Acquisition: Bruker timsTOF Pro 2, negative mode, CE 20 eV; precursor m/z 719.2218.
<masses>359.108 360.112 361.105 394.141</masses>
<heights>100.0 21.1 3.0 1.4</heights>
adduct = [2M-H]-
neutral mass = 360.1144
formula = C18H20N2O4S
